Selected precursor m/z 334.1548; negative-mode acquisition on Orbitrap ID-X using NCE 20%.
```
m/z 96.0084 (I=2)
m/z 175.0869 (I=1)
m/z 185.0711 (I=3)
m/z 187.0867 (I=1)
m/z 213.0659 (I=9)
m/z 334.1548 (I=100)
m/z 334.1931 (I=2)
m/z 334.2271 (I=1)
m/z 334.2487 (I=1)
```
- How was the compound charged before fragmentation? [M-H]-
- Possible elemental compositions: C20H21N3O2 (-3.9 ppm), C12H22FN5O5 (+4.7 ppm), C12H23ClFN7O (-4.7 ppm); 19 CHNOPSFCl formulas within 5 ppm
- Based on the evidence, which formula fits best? C20H21N3O2
- Give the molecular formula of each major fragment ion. 213.0659 C12H9N2O2-
- SMILES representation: Cc1ccc(-c2cc(=O)n(CC(=O)Nc3ccc(C)c(C)c3)[nH]2)cc1
- Identify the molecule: N-(3,4-DIMETHYLPHENYL)-2-[3-(4-METHYLPHENYL)-5-OXO-2,5-DIHYDRO-1H-PYRAZOL-1-YL]ACETAMIDE
